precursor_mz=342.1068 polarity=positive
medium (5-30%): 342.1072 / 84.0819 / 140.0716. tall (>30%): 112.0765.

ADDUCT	[M+H]+
NEUTRAL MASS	341.0987
CANDIDATE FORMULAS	C15H14F3N3O3 (+2.3 ppm), C16H21FNO2PS (-5.7 ppm), C10H12F5N7O (-8.3 ppm); 80 CHNOPSFCl formulas within 10 ppm
FORMULA	C15H14F3N3O3
GROUPS	lactam; benzene ring; trifluoromethyl
NAME	1,3-dimethyl-3-{3-[4-(trifluoromethoxy)phenyl]-1,2,4-oxadiazol-5-yl}pyrrolidin-2-one
SMILES	c1(C2(C)CCN(C)C2=O)nc(-c2ccc(OC(F)(F)F)cc2)no1
INSTRUMENT	Bruker timsTOF Pro 2
COLLISION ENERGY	20/40/60 eV combined
CCS	177.3
